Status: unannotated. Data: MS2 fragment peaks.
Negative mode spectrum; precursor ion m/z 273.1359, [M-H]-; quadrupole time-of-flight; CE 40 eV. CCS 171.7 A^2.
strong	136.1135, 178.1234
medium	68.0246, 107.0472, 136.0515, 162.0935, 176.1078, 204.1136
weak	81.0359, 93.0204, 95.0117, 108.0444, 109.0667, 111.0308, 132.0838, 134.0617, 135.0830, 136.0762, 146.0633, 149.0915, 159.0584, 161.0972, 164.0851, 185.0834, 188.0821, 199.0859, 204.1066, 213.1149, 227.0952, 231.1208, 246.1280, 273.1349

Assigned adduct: [M-H]-. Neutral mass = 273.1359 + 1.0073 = 274.1432 Da.
My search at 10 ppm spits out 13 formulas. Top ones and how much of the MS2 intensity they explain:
C14H18N4O2 +0.7 ppm, 94%
C11H19FN4O3 -3.4 ppm, 90%
C12H17F3N4 +9.6 ppm, 83%
The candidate C14H18N4O2 wins on explained fragment intensity; error +0.7 ppm, RDBE 8.
Interpreting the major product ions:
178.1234 C11H16NO-, loss of C3HN3O
176.1078 C11H14NO-, loss of C3H3N3O
162.0935 C10H12NO-, loss of C4H5N3O
136.1135 C9H14N-, loss of C5H3N3O2
136.0515 C6H6N3O-, loss of C8H11NO
134.0617 C8H8NO-, loss of C6H9N3O
111.0308 C3H3N4O-, loss of C11H14O
109.0667 C7H9O-, loss of C7H8N4O
68.0246 C2H2N3-, loss of C12H15NO2
Parts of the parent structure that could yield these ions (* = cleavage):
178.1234 *N1CCC(C)CC1c1ccc(C)o1
176.1078 *N1CCC(C)CC1c1ccc(C)o1
111.0308 *N(*)C(=O)c1c[nH]nn1
109.0667 *CC(*)c1ccc(C)o1
Verdict: Cc1ccc(C2CC(C)CCN2C(=O)c2c[nH]nn2)o1 (formula C14H18N4O2).
